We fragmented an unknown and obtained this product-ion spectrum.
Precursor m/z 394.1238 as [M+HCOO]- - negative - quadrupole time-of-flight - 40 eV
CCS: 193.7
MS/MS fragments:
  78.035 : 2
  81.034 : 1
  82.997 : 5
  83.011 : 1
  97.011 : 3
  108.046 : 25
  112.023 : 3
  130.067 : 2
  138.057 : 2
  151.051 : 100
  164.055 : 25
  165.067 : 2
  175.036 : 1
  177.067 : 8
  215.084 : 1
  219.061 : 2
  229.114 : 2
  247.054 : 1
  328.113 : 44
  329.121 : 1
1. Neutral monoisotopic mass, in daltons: 349.1260
2. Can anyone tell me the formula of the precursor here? C18H21FN3O4S-
3. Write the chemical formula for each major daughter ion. 328.113 C17H18N3O2S-, 177.067 C9H9N2O2-, 151.051 C7H7N2O2-, 108.046 C6H6NO-
4. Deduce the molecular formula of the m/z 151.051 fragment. C7H7N2O2-
5. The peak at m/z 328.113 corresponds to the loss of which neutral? CH3FO2
6. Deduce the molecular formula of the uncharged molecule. C17H20FN3O2S
7. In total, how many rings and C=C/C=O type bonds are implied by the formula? 9
8. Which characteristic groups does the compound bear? amide; tertiary amine; pyridine; pyrrolidine; thiophene
9. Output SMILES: Cn1cc(C(=O)NCC2CC(F)CN2Cc2cccs2)ccc1=O
